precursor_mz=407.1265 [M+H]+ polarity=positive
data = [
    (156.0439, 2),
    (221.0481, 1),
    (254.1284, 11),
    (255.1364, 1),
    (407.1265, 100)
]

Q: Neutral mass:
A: 406.1197
Q: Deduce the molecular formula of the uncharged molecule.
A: C22H19ClN4O2
Q: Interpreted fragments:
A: 254.1284 C15H16N3O+
Q: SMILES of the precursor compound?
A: CN(C(=O)c1ccc2ncccc2c1)C1CN(Cc2noc3ccc(Cl)cc23)C1
Q: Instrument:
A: Orbitrap ID-X
Q: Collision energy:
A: 20% (normalized)
